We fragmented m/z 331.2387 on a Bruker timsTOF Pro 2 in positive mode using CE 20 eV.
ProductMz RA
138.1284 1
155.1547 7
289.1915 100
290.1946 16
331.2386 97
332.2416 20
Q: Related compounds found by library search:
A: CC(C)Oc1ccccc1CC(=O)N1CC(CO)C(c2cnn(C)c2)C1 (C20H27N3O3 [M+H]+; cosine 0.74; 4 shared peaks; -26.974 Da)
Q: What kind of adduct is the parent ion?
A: [M+H]+
Q: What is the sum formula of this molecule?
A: C20H30N2O2
Q: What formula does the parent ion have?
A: C20H31N2O2+
Q: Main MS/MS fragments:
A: 289.1915 C17H25N2O2+, 155.1547 C9H19N2+
Q: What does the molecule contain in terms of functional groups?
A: amide, secondary amine, benzene ring, piperidine, pyrrolidine
Q: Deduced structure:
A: C1CNCCC12CC(C)N(C(=O)Cc1ccccc1OC(C)C)C2
